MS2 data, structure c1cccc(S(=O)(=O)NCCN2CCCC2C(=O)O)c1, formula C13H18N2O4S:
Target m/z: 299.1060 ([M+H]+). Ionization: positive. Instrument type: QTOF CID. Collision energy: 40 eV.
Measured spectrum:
77.0389 100
141.0011 82
184.0435 62
70.0656 45
253.1002 42
142.0874 36
96.0812 31
128.0707 6
82.0650 6
111.0921 5
114.0924 4
142.9970 4
